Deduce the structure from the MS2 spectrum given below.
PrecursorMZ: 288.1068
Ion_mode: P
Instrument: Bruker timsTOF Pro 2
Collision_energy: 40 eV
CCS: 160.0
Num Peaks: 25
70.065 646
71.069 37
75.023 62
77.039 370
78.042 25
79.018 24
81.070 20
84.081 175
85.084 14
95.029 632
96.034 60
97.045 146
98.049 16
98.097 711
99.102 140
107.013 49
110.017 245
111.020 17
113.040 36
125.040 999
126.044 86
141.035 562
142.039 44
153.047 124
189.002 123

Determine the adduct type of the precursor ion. [M+H]+
Elemental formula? C13H18FNO3S
Which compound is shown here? 1-(4-fluoro-3-methoxybenzenesulfonyl)azepane
Structure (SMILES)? COc1cc(S(=O)(=O)N2CCCCCC2)ccc1F
